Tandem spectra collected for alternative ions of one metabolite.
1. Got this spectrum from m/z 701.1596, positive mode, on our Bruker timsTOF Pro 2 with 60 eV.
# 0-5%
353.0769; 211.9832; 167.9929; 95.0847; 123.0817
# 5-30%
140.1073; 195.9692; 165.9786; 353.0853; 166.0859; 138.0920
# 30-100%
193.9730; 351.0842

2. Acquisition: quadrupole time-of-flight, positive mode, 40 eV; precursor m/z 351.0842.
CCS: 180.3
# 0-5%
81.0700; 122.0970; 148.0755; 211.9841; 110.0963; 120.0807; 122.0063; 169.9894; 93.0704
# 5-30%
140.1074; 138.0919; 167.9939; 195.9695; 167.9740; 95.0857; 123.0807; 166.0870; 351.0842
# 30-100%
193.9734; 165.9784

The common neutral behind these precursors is 350.0762 from 701.1596 as [2M+H]+, 350.0769 from 351.0842 as [M+H]+.
Formula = C16H18N2O3S2
Fragments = from the [M+H]+ precursor, 193.9734 C8H4NOS2+; 167.9939 C7H6NS2+; 165.9784 C7H4NS2+; 140.1074 C8H14NO+; 138.0919 C8H12NO+
Smiles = O=C(O)CCC1CCCCN1C(=O)c1cnc(-c2cccs2)s1
